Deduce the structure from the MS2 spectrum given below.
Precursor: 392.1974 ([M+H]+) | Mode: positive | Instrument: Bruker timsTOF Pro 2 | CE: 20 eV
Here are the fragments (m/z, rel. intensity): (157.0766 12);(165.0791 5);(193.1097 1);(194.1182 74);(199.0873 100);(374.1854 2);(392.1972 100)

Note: [M+H]+ assumed; M = 392.1974 - 1.0073 = 391.1901 Da.
Accurate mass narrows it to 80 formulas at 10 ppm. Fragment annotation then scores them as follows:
C23H25N3O3 +1.4 ppm, 98%
C20H26FN3O4 -1.6 ppm, 98%
C17H26N7O2P +4.0 ppm, 99%
Tied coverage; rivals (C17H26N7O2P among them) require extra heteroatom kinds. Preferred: C23H25N3O3, +1.4 ppm, RDBE 13.
My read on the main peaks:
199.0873 C12H11N2O+, loss of C11H15NO2
194.1182 C11H16NO2+, loss of C12H10N2O
165.0791 C9H11NO2+, loss of C14H15N2O
157.0766 C10H9N2+, loss of C13H17NO3
Proposed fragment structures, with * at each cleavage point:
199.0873 *C(=O)CCc1cnn(-c2ccccc2)c1
194.1182 *Nc1cc2c(cc1OCC)CC(C)O2
165.0791 *Nc1cc2c(cc1O*)CC(C)O2
157.0766 *Cc1cnn(-c2ccccc2)c1
The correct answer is N-(5-ethoxy-2-methyl-2,3-dihydro-1-benzofuran-6-yl)-3-(1-phenyl-1H-pyrazol-4-yl)propanamide, C23H25N3O3, SMILES CCOc1cc2c(cc1NC(=O)CCc1cnn(-c3ccccc3)c1)OC(C)C2.
